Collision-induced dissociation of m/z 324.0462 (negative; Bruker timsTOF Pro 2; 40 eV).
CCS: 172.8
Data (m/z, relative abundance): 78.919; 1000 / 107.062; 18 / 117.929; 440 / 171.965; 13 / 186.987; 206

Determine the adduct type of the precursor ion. [M-H]-. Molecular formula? C12H16BrN5O. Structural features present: amide; pyrazole; aryl bromide. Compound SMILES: c1(Br)c(C(C)C)n[nH]c1C(=O)Nc1cnn(CC)c1.
